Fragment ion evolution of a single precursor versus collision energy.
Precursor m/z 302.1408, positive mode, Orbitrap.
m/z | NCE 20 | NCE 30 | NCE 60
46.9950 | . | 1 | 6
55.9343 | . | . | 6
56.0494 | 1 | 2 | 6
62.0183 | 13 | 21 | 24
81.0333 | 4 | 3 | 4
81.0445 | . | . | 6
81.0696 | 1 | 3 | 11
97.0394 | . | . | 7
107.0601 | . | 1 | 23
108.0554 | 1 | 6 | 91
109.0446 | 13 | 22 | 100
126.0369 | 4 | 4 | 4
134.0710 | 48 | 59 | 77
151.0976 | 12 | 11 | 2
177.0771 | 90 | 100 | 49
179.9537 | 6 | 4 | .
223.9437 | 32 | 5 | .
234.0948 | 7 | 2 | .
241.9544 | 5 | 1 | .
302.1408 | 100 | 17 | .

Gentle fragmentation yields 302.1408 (C15H17FN5O+) as the main ion, while stronger fragmentation makes 109.0446 (C7H6F+) the main ion.
Adduct	[M+H]+
Fragments	177.0771 C8H9N4O+, 151.0976 C7H11N4+, 134.0710 C7H8N3+, 109.0446 C7H6F+, 108.0554 C5H6N3+, 107.0601 C6H7N2+
Formula	C15H16FN5O
Smiles	O=C(NCc1ccc(F)cc1)NC1CN(c2cnccn2)C1
